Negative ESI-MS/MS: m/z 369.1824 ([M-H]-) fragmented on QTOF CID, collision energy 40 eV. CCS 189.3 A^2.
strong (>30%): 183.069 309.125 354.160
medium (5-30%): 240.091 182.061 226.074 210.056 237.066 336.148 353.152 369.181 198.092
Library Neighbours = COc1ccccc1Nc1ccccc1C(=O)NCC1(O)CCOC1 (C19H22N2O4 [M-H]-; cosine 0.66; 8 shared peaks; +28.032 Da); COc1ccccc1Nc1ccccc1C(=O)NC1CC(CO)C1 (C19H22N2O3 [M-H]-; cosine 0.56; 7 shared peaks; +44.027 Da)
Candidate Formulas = C21H26N2O4 (+1.1 ppm), C11H27FN8O3S (-3.8 ppm), C16H24F2N6O2 (-8.7 ppm); 62 CHNOPSFCl formulas within 10 ppm
Formula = C21H26N2O4
Groups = amide; alcohol; methoxy; aniline nitrogen; benzene ring
Smiles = COc1ccccc1Nc1ccccc1C(=O)NCC1(CCO)CCOC1
